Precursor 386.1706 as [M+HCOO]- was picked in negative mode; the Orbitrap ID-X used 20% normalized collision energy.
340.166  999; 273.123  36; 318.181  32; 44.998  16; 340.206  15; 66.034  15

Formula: C19H23N3O3. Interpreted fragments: 340.166 C19H22N3O3-, 273.123 C15H17N2O3-. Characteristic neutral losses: CH2O2 (formic acid from the adduct) to 340.166. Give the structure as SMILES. c1ccc(NC(=O)CC2(n3cccc3)CCOCC2)cc1C(=O)NC.
